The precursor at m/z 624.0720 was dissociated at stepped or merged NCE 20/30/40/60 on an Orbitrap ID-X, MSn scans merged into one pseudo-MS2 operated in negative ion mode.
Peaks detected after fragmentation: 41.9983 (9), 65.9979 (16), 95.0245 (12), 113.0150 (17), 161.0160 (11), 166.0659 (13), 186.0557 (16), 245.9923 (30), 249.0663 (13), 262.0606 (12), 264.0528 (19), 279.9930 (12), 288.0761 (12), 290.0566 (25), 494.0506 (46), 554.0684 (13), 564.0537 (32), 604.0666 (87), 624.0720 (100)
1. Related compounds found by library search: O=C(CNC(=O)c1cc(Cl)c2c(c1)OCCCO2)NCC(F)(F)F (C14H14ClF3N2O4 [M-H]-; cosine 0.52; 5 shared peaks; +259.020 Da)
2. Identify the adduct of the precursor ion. [M-H]-
3. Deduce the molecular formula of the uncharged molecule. C26H17ClF9N3O3
4. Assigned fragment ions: 604.0666 C26H15ClF8N3O3-, 564.0537 C24H12ClF9N3O-, 166.0659 C12H8N-, 95.0245 C4H3N2O-, 65.9979 C3NO-
5. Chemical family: Naphthalenes / Naphthalenecarboxylic acids and derivatives
6. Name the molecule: Afoxolaner
7. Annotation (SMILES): C(=O)(NCC(=O)NCC(F)(F)F)c1ccc(C2=NOC(c3cc(Cl)cc(C(F)(F)F)c3)(C(F)(F)F)C2)c2ccccc12
